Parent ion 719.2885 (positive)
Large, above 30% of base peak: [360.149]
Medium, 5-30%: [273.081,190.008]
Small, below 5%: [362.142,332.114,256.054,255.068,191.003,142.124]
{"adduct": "[2M+H]+", "formula": "C17H21N5O2S", "fragments": "273.081 C13H13N4OS+, 190.008 C8H4N3OS+", "groups": "amide, tertiary amine, morpholine, pyrrolidine, thiazole", "smiles": "CC1C(N2CCOCC2)CCN1C(=O)c1csc(-c2cnccn2)n1", "name": "4-[(2R,3R)-2-methyl-1-[2-(pyrazin-2-yl)-1,3-thiazole-4-carbonyl]pyrrolidin-3-yl]morpholine", "instrument": "Bruker timsTOF Pro 2", "collision_energy": "20/40/60 eV combined", "ccs": "254.5"}
